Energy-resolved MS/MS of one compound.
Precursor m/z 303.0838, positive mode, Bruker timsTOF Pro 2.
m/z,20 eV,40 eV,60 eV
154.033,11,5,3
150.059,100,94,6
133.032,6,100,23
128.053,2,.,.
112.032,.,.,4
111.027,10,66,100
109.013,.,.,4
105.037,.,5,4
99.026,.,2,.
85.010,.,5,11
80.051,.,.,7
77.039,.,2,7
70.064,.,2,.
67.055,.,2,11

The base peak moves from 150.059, C5H12NO2S+, at the lowest energy to 111.027, C6H7S+, at the highest.
- Which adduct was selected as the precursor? [M+H]+
- Label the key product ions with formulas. 154.033 C7H8NOS+; 150.059 C5H12NO2S+; 133.032 C5H9O2S+; 111.027 C6H7S+; 85.010 C4H5S+; 67.055 C5H7+
- Neutral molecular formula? C12H18N2O3S2
- Output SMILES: O=C(NCCc1cccs1)NC1CCCS(=O)(=O)C1
